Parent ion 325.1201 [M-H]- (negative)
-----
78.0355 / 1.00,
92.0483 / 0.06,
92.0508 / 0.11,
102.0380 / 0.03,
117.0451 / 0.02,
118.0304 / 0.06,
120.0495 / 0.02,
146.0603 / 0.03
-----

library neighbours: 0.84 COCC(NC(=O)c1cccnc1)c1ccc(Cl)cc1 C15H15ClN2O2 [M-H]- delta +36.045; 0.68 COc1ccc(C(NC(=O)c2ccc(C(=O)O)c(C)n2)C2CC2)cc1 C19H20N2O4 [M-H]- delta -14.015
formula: C18H18N2O4
groups: carboxylic acid, amide, benzene ring, pyridine
smiles: O=C(O)c1cccc(C(=O)NC2CCCOC2c2ccncc2)c1
instrument: Bruker timsTOF Pro 2
collision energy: 60 eV
ccs: 186.8
